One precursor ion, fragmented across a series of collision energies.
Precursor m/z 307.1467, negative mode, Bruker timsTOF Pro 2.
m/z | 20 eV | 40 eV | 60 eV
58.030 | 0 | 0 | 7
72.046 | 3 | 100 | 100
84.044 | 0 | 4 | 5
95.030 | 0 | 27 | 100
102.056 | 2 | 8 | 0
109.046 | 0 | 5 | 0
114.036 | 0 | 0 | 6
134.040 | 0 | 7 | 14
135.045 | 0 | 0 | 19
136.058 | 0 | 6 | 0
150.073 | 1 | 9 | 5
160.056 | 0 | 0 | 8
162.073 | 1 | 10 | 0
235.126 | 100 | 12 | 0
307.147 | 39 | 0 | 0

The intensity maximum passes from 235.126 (C13H16FN2O-) at low energy to 95.030 (C6H4F-) at high energy.
ADDUCT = [M-H]-
FRAGMENTS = 235.126 C13H16FN2O-; 162.073 C10H9FN-; 135.045 C8H7O2-; 134.040 C8H5FN-; 95.030 C6H4F-; 72.046 C3H6NO-
FORMULA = C16H21FN2O3
SMILES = CN(CCC(=O)O)C(=O)C1CCCN1Cc1ccc(F)cc1
NAME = 3-(1-{1-[(4-fluorophenyl)methyl]pyrrolidin-2-yl}-N-methylformamido)propanoic acid
